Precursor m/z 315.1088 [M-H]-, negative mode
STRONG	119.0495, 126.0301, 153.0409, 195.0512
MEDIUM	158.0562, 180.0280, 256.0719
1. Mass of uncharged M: 316.1172
2. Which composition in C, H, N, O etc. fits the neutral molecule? C15H16N4O4
3. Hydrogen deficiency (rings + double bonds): 10
4. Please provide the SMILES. COc1nc(CNC(=O)c2ccc(C(C)=O)cc2)nc(OC)n1
5. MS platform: Orbitrap ID-X
6. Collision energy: NCE 45
